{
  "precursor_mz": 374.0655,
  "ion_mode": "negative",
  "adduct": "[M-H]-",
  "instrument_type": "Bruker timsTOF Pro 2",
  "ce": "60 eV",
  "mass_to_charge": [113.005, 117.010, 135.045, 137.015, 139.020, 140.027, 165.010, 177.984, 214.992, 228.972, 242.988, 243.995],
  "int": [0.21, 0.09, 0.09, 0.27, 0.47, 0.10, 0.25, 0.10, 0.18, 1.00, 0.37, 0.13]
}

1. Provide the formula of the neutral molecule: C14H18FN3O4S2
2. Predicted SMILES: c1(NS(=O)(=O)c2cc(OC)c(OC)cc2F)nnc(CC(C)C)s1
